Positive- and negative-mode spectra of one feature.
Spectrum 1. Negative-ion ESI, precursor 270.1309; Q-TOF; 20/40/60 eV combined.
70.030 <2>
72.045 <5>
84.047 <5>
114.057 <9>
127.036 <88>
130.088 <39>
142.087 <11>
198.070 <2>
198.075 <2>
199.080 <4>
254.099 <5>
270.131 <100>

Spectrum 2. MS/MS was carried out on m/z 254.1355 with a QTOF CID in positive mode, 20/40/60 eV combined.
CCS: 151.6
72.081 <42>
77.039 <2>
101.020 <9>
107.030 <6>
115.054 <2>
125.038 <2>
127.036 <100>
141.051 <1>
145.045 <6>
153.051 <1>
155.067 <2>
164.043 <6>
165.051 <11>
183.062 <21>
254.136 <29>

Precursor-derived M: 271.1382 from 270.1309 as [M-H]-, 271.1388 from 254.1355 as [M+H-H2O]+.
formula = C14H19F2NO2
fragments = from the [M-H]- precursor, 142.087 C7H12NO2-; 130.088 C6H12NO2-; 127.036 C7H5F2-; 114.057 C5H8NO2-; 72.045 C3H6NO-
name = 4-(3,4-difluorophenyl)-N-(2-hydroxy-2-methylpropyl)butanamide
smiles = CC(C)(O)CNC(=O)CCCc1ccc(F)c(F)c1
